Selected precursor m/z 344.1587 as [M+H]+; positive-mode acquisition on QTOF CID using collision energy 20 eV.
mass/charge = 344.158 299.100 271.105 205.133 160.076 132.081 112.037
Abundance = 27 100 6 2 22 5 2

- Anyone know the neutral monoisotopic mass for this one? 343.1508
- Identify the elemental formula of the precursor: C16H21F3N3O2+
- What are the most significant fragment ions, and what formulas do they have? 299.100 C14H14F3N2O2+; 271.105 C13H14F3N2O+; 132.081 C9H10N+
- Can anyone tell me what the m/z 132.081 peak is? C9H10N+
- Which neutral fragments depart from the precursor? C2H7N (dimethylamine or ethylamine) to 299.100
- Formula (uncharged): C16H20F3N3O2
- Unsaturation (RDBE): 7
- Functional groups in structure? amide, lactam, aniline nitrogen, benzene ring, trifluoromethyl
- Candidate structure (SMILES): CN(C)C(=O)Cc1ccccc1NC1CCN(CC(F)(F)F)C1=O
